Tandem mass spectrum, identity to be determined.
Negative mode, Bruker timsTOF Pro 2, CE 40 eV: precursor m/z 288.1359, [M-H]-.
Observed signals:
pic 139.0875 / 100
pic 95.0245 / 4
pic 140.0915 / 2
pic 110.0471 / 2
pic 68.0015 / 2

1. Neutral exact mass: 289.1426
2. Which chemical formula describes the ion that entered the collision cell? C15H18N3O3-
3. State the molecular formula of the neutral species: C15H19N3O3
4. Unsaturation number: 8
5. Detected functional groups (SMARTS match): amide, methoxy, benzene ring
6. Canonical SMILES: CCC(CC)C(=O)Nc1nonc1-c1ccc(OC)cc1
7. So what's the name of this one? 2-ethyl-N-[4-(4-methoxyphenyl)-1,2,5-oxadiazol-3-yl]butanamide
